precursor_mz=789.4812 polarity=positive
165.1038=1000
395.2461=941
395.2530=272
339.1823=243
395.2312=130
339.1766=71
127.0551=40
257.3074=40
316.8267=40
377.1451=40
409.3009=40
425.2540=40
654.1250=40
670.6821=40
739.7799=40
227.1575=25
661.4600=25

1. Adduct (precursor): [2M+H]+
2. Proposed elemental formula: C23H30N4O2
3. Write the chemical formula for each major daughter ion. 395.2461 C23H31N4O2+; 339.1823 C19H23N4O2+; 165.1038 C9H13N2O+; 127.0551 C10H7+
4. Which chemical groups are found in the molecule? amide, methoxy, benzene ring, indole, piperidine, pyrazole
5. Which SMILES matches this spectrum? COc1ccc2[nH]cc(C3CCN(C(=O)c4cn(C(C)(C)C)nc4C)CC3)c2c1
6. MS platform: Bruker timsTOF Pro 2
7. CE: 40 eV
8. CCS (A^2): 262.0
